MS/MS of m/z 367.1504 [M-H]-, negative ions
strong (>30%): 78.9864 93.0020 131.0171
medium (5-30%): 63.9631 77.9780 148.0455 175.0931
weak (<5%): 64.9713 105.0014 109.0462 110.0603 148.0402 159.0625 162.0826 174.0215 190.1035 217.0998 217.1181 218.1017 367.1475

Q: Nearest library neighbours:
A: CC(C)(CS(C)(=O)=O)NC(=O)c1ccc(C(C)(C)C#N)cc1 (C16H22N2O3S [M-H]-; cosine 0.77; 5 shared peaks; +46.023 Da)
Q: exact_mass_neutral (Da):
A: 368.1570
Q: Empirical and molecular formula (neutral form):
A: C18H25FN2O3S
Q: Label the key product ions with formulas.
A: 131.0171 C5H7O2S-, 93.0020 C2H5O2S-, 78.9864 CH3O2S-
Q: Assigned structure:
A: CC1(Cc2ccc(F)cc2)CCCN1C(=O)NC1CCCS(=O)(=O)C1
Q: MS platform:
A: Bruker timsTOF Pro 2
Q: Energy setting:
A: 40 eV
Q: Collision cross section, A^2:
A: 187.8
